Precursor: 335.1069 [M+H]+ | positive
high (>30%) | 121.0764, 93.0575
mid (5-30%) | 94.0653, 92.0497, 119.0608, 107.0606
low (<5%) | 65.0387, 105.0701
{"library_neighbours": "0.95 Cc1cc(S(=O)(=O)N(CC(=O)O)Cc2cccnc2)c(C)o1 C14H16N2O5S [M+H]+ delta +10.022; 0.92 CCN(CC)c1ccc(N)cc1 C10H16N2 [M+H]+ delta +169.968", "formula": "C16H18N2O4S", "smiles": "c1ncccc1CN(CC(=O)O)S(=O)(=O)c1ccccc1CC", "instrument": "Orbitrap ID-X", "collision_energy": "NCE 60"}
